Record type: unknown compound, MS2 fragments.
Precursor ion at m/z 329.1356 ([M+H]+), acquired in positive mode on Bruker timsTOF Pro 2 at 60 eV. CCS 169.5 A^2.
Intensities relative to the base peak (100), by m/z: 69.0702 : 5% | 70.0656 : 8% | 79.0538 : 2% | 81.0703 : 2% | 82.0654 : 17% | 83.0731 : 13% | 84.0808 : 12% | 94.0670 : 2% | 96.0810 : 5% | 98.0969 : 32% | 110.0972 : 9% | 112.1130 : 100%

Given [M+H]+, one obtains M = 329.1356 - 1.0073 = 328.1283 Da.
formula_candidates=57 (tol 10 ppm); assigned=C15H24N2O2S2; error=+1.2 ppm; rdbe=5
Peak-by-peak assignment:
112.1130 C7H14N+, loss of C8H11NO2S2
110.0972 C7H12N+, loss of C8H13NO2S2
98.0969 C6H12N+, loss of C9H13NO2S2
84.0808 C5H10N+, loss of C10H15NO2S2; tetrahydropyridinium (piperidine type)
83.0731 C5H9N+, loss of C10H16NO2S2
82.0654 C5H8N+, loss of C10H17NO2S2
70.0656 C4H8N+, loss of C11H17NO2S2
Each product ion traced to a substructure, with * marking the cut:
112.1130 *CC1CCN(C)CC1
110.0972 *CC1CCN(C)CC1
98.0969 *C1CCN(C)CC1
83.0731 *C1CCN(*)CC1
Correct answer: CSc1ccccc1S(=O)(=O)N(C)CC1CCN(C)CC1 with formula C15H24N2O2S2
